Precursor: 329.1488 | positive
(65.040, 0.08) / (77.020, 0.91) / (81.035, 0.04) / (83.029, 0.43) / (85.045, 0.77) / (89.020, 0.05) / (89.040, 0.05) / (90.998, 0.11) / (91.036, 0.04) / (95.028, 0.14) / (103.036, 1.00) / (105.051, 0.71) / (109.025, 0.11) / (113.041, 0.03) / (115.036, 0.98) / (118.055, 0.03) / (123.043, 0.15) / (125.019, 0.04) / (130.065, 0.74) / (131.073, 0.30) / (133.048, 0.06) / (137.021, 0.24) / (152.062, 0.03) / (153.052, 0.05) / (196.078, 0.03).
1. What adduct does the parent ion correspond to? [M+H]+
2. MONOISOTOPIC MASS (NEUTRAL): 328.1399
3. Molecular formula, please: C16H19F3N2O2
4. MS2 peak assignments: 115.036 C6H5F2+, 103.036 C5H5F2+, 77.020 C3H3F2+
5. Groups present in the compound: amide, primary amine, benzene ring, trifluoromethyl
6. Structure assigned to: N-[(1R,2R)-1-amino-2,3-dihydro-1H-inden-2-yl]-4-(trifluoromethyl)oxane-4-carboxamide
7. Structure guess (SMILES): NC1c2ccccc2CC1NC(=O)C1(C(F)(F)F)CCOCC1
8. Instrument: Bruker timsTOF Pro 2
9. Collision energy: 60 eV
10. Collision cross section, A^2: 175.5
